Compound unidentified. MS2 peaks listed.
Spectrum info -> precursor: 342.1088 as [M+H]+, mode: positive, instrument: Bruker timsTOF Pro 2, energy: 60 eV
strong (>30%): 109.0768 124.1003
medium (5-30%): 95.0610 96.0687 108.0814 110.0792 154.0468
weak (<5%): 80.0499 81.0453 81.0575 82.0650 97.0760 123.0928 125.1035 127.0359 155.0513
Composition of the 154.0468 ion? C8H6F2N+. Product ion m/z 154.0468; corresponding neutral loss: C7H12N2O2S. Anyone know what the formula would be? C15H17F2N3O2S. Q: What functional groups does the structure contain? aniline nitrogen, sulfonamide, benzene ring, pyrazole, aryl fluoride. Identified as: 1-[(1-ethyl-3,5-dimethyl-1H-pyrazol-4-yl)sulfonyl]-4,6-difluoro-2,3-dihydro-1H-indole. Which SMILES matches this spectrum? CCn1nc(C)c(S(=O)(=O)N2CCc3c(F)cc(F)cc32)c1C.
